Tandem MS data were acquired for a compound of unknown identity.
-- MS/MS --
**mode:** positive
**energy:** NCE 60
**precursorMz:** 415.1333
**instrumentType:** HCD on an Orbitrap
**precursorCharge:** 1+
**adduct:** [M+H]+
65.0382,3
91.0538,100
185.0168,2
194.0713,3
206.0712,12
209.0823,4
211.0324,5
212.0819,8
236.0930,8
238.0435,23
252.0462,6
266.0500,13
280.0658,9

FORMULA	C22H18N6OS
GROUPS	amide, thioether, benzene ring, pyrazole
SMILES	O=C(CSc1nnc2c3cc(-c4ccccc4)nn3ccn12)NCc1ccccc1
NAME	N-BENZYL-2-[(9-PHENYLPYRAZOLO[1,5-A][1,2,4]TRIAZOLO[3,4-C]PYRAZIN-3-YL)SULFANYL]ACETAMIDE
